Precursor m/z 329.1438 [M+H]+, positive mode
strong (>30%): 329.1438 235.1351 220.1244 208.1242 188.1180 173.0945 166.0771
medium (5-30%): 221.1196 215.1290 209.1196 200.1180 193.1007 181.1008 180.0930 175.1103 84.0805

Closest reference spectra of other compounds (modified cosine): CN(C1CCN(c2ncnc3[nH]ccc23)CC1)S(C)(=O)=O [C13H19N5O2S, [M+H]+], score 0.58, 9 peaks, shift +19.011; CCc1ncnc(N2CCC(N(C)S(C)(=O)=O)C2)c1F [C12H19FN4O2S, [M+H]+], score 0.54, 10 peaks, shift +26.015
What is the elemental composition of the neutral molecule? C14H21FN4O2S
Can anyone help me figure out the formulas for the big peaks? 235.1351 C12H16FN4+; 220.1244 C12H15FN3+; 208.1242 C11H15FN3+; 188.1180 C11H14N3+; 173.0945 C10H11N3+
Detected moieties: sulfonamide; piperidine; pyrimidine; aryl fluoride
What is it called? N-[1-(6-cyclopropyl-5-fluoropyrimidin-4-yl)piperidin-4-yl]-N-methylmethanesulfonamide
Structure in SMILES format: CN(C1CCN(c2ncnc(C3CC3)c2F)CC1)S(C)(=O)=O
Instrument: Orbitrap ID-X
CE: 45% (normalized)
